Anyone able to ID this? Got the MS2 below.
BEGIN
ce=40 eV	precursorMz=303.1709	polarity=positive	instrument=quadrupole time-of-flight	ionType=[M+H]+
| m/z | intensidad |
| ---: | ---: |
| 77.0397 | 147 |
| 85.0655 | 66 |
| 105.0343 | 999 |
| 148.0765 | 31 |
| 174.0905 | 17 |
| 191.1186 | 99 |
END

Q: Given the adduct [M+H]+, what is the neutral mass? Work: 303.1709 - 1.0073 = 302.1636 Da.
Of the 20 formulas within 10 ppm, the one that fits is C17H22N2O3 (+1.9 ppm, RDBE 8).
Observed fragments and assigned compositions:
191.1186 C11H15N2O+, loss of C6H8O2
148.0765 C9H10NO+, loss of C8H13NO2
105.0343 C7H5O+, loss of C10H18N2O2; benzoyl
85.0655 C5H9O+, loss of C12H14N2O2
77.0397 C6H5+, loss of C11H18N2O3; phenyl
Bond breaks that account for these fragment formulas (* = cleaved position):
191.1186 *N1CCN(C(=O)c2ccccc2)CC1
105.0343 *C(=O)c1ccccc1
85.0655 *C1CCOCC1
77.0397 *c1ccccc1
Answer: C17H22N2O3, O=C(C1CCOCC1)N1CCN(C(=O)c2ccccc2)CC1
